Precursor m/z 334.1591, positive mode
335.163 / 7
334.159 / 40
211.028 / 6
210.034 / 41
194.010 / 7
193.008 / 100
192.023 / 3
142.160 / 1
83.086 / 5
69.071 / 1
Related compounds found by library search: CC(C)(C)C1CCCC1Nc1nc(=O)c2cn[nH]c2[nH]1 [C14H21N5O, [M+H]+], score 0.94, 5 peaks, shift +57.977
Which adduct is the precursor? [M+H]+
Proposed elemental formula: C17H23N3O2S
PRECURSOR_FORMULA: C17H24N3O2S+
Compound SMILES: O=c1[nH]c(SC)c(C#N)cc1C(=O)NCC1(CC(C)C)CCC1
Which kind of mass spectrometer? Bruker timsTOF Pro 2
Which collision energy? 20 eV
CCS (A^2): 186.0
